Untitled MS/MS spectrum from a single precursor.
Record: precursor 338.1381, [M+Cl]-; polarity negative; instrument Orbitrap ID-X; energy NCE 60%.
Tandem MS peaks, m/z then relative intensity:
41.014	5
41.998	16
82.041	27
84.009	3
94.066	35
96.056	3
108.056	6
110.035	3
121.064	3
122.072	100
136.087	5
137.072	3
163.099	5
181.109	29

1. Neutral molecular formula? C15H21N5O2
2. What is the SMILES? Cc1cc(C)c(C(=O)NCC2CCC(c3n[nH]c(C)n3)O2)[nH]1
